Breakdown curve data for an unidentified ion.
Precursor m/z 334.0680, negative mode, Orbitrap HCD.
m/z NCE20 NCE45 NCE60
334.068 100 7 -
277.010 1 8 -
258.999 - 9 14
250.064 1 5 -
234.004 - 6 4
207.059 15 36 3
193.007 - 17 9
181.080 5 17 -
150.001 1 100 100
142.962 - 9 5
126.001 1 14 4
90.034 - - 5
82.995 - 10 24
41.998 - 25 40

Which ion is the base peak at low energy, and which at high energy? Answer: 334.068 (C15H16N3O2S2-) and 150.001 (C7H4NOS-), respectively.
ADDUCT	[M-H]-
FRAGMENTS	258.999 C12H7N2OS2-, 207.059 C10H11N2OS-, 193.007 C8H5N2O2S-, 181.080 C9H13N2S-, 150.001 C7H4NOS-, 126.001 C5H4NOS-, 82.995 C4H3S-, 41.998 CNO-
FORMULA	C15H17N3O2S2
SMILES	CCN1CCc2c(sc(NC(=O)c3cccs3)c2C(N)=O)C1
